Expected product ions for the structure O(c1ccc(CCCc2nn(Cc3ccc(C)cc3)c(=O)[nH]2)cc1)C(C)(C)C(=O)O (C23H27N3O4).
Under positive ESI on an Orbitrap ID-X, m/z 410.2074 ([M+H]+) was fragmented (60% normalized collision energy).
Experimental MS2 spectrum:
79.054 38 C6H7+
103.054 24 C8H7+
105.070 999 C8H9+
126.066 30 C5H8N3O+
160.076 22
189.102 55
220.108 33 C11H14N3O2+
